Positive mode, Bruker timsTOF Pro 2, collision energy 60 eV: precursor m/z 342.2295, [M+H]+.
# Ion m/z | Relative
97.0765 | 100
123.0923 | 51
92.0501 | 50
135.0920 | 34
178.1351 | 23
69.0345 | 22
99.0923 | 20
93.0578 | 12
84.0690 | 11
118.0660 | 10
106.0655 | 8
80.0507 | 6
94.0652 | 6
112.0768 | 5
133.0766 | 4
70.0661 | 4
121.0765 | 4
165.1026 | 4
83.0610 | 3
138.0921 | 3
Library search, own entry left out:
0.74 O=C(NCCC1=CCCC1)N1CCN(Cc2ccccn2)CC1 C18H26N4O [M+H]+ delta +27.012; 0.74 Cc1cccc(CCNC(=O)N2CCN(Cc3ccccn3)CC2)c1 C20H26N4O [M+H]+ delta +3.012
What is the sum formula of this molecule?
C19H27N5O
Write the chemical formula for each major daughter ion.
123.0923 C7H11N2+, 97.0765 C5H9N2+, 92.0501 C6H6N+
Substructures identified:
amide; tertiary amine; pyridine; piperazine; pyrazole
Assigned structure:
Cc1cc(C)n(C(C)CC(=O)N2CCN(Cc3ccccn3)CC2)n1
